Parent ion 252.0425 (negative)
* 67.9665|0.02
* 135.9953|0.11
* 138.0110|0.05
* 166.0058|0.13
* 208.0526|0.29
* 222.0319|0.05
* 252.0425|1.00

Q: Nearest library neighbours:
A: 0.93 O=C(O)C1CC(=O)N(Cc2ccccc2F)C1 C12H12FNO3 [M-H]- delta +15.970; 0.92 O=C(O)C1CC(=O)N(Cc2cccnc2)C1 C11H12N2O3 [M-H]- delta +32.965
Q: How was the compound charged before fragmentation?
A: [M-H]-
Q: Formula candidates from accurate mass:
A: C8H10F3N3OS (+0.4 ppm), C6H13ClN5O2P (+0.9 ppm), C7H12ClF4NO2 (+2.0 ppm), C6H12F4NO3P (+2.7 ppm), C12H12ClNO3 (-3.1 ppm); 13 CHNOPSFCl formulas within 5 ppm
Q: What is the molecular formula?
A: C12H12ClNO3
Q: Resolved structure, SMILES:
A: c1cc(Cl)ccc1CN1CC(C(=O)O)CC1=O
Q: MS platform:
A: Orbitrap ID-X
Q: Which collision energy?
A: NCE 20/30/60 merged
